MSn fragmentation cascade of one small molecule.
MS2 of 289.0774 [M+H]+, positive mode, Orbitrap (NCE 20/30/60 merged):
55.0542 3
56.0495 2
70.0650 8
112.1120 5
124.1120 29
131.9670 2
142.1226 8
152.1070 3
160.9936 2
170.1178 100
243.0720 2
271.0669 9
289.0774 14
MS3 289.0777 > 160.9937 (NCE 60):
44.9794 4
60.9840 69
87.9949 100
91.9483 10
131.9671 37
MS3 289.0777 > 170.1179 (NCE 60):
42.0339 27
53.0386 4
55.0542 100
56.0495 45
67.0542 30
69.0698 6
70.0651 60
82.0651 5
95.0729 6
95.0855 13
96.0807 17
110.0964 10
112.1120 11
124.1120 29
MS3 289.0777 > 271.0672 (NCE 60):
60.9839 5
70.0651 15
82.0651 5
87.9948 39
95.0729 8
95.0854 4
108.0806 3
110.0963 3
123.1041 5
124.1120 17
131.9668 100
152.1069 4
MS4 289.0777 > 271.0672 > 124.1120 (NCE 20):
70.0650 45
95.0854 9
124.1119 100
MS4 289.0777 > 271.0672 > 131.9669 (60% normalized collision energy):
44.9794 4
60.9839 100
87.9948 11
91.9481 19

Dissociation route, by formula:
C12H18ClN2O2S+ -(C7H12O2)-> C5H6ClN2S+
C12H18ClN2O2S+ -(C3H2ClNS)-> C9H16NO2+
C12H18ClN2O2S+ -(H2O)-> C12H16ClN2OS+ -(C4H2ClNOS)-> C8H14N+
C12H18ClN2O2S+ -(H2O)-> C12H16ClN2OS+ -(C8H13NO)-> C4H3ClNS+
Give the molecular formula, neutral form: C12H17ClN2O2S. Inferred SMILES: CCC1(C(=O)O)CCN(Cc2ncc(Cl)s2)CC1.
